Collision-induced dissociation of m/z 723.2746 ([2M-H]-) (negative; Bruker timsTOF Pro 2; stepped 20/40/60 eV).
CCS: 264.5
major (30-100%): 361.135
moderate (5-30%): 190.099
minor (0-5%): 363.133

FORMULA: C17H22N4O3S
SMILES: CNS(=O)(=O)c1cccc(C(=O)Nc2cc(C3CCCCC3)[nH]n2)c1
